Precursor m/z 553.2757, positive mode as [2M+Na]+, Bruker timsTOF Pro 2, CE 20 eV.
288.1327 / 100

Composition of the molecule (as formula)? C13H19N3O3
